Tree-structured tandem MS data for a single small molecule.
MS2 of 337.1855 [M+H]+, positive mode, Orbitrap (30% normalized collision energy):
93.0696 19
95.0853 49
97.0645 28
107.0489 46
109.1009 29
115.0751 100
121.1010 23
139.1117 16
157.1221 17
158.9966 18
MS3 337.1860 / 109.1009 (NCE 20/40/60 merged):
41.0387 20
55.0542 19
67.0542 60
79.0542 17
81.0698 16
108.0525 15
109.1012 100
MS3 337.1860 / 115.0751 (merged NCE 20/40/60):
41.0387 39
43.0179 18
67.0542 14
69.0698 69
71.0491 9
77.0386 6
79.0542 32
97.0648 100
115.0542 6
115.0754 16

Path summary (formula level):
C15H29O8+, minus C7H16O8 gives C8H13+
C15H29O8+, minus C9H18O6 gives C6H11O2+
{"formula": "C15H28O8", "smiles": "C=CC(CO)C(CCO)CCOC1OC(CO)C(O)C(O)C1O"}
